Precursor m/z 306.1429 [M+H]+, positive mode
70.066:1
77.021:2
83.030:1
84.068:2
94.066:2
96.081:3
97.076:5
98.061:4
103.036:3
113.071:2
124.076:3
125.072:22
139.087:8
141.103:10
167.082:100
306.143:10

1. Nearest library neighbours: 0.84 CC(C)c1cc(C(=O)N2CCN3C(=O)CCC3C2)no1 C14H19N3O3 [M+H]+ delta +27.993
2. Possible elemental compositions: C13H18F3N3O2 (+1.7 ppm), C9H20N7O3P (-3.0 ppm), C10H20ClN7O2 (-3.5 ppm), C15H19N3O4 (-6.3 ppm), C10H19N5O6 (+6.9 ppm); 25 CHNOPSFCl formulas within 10 ppm
3. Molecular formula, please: C13H18F3N3O2
4. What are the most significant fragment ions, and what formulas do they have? 167.082 C8H11N2O2+; 141.103 C7H13N2O+; 139.087 C7H11N2O+
5. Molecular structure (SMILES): FC(F)(F)C(NC(=O)N1CCN2C(=O)CCC2C1)C1CC1
6. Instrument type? Bruker timsTOF Pro 2
7. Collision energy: stepped 20/40/60 eV
8. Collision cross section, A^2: 170.0
